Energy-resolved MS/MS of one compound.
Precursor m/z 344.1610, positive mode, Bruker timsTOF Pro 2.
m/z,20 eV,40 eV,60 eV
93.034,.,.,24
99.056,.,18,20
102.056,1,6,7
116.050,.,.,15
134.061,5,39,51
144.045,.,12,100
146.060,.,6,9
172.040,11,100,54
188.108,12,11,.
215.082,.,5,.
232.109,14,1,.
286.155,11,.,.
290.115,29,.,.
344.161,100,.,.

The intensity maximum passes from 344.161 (C18H22N3O4+) at low energy to 144.045 (C9H6NO+) at high energy.
Adduct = [M+H]+
Fragments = 290.115 C14H16N3O4+, 286.155 C16H20N3O2+, 232.109 C12H14N3O2+, 172.040 C10H6NO2+, 144.045 C9H6NO+, 134.061 C8H8NO+, 116.050 C8H6N+, 99.056 C4H7N2O+
Formula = C18H21N3O4
Smiles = O=C1NCCN(C(=O)COCC2CC2)C1Cc1nc2ccccc2o1
